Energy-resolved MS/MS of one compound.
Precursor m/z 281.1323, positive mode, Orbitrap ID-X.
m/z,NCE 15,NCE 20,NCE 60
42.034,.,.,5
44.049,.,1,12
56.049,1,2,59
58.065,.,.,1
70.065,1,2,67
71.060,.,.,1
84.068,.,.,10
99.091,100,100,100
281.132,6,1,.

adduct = [M+H]+
fragments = 99.091 C5H11N2+; 84.068 C4H8N2+; 70.065 C4H8N+; 56.049 C3H6N+; 44.049 C2H6N+
formula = C12H14F2N6
smiles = Fc1ccc(-n2nnnc2CN2CCNCC2)cc1F
